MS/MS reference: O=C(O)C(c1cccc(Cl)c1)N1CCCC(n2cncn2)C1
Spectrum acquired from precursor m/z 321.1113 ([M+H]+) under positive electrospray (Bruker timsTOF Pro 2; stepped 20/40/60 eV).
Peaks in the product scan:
big peaks (>30%): [252.0790 [C13H15ClNO2+]]
mid-size peaks (5-30%): [77.0394 [C6H5+]; 84.0816 [C5H10N+]; 113.0157 [C6H6Cl+]; 141.0106 [C7H6ClO+]; 169.0058 [C8H6ClO2+]; 206.0738 [C12H13ClN+]; 321.1119 [C15H18ClN4O2+]]
small peaks (<5%): [83.0736 [C5H9N+]; 125.0159 [C7H6Cl+]; 138.0109 [C7H5ClN+]; 152.0270 [C8H7ClN+]; 153.1143 [C7H13N4+]; 198.0323 [C9H9ClNO2+]; 275.1064 [C14H16ClN4+]]
